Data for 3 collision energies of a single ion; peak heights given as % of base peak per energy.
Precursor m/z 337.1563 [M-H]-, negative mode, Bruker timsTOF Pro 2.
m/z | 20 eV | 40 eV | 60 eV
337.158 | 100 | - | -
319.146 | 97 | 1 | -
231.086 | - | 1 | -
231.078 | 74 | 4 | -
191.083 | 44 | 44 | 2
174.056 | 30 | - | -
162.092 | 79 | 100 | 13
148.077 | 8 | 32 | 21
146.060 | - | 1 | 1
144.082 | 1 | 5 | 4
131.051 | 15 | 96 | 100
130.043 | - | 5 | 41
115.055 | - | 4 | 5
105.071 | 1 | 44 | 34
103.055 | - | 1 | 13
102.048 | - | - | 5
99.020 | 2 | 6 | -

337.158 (C20H21N2O3-) rules the low-energy spectrum, and 131.051 (C9H7O-) rules the high-energy one.
FORMULA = C20H22N2O3
SMILES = C1CC(NC(=O)NCC2(O)Cc3ccccc3C2)c2cccc(O)c21
